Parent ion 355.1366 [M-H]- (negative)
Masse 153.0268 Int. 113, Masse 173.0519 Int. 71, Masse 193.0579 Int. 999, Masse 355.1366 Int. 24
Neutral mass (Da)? 356.1449. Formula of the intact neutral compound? C19H18F2N4O. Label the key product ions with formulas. 193.0579 C10H7F2N2-; 173.0519 C10H6FN2-. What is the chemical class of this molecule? Organoheterocyclic compounds > Quinolines and derivatives > Haloquinolines. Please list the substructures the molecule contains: aniline nitrogen, urea, benzene ring, pyridine, aryl fluoride. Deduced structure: CN(C)c1ccc(NC(=O)Nc2cc(C)nc3c(F)cc(F)cc23)cc1. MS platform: Orbitrap ID-X, MSn scans merged into one pseudo-MS2. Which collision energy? NCE 15/20/40/60 merged.
